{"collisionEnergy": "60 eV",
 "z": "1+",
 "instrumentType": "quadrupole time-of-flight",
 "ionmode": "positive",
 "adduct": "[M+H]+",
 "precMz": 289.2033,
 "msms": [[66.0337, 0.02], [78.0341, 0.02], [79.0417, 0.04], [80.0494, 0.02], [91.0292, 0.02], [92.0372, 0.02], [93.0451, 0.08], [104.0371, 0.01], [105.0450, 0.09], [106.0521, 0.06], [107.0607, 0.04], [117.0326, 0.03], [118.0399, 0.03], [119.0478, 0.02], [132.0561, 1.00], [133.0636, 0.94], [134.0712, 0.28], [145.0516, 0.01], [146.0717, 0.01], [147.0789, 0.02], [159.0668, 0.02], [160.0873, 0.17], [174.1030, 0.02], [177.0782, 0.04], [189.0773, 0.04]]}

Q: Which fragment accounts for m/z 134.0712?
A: C7H8N3+
Q: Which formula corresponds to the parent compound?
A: C16H24N4O
Q: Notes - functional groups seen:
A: amide, pyridine, imidazole
Q: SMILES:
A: c1nc2ccc(C(=O)N(CC)CC(CC)CC)nc2n1C
